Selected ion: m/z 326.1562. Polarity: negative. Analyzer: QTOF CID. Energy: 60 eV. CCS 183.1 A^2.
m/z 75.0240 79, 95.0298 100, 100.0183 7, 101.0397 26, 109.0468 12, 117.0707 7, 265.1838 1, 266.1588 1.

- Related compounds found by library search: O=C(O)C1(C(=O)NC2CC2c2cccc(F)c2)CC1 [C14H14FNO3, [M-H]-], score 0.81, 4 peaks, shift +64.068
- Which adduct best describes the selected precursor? [M-H]-
- Candidate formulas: C14H30ClNO3S (0.0 ppm), C20H22FNO2 (+0.1 ppm), C15H25N3O3S (+5.5 ppm), C14H24F3NO4 (-6.9 ppm); 32 CHNOPSFCl formulas within 10 ppm
- Give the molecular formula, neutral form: C20H22FNO2
- SMILES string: CC(c1cccc(F)c1)N1CCC(c2ccccc2C(=O)O)CC1
- Which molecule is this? 2-{1-[1-(3-fluorophenyl)ethyl]piperidin-4-yl}benzoic acid
